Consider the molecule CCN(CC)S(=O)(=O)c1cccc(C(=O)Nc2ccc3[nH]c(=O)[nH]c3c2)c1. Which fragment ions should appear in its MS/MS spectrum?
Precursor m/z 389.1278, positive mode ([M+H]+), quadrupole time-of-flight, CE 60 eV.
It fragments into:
   Ion m/z     RA (%) assignment
--------------------------------
    76.031         23      C6H4+
    77.039         43      C6H5+
   104.026         28
   105.034        100     C7H5O+
   121.029         23
   179.062         20
   198.067         25
   226.062         65
CCS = 203.0
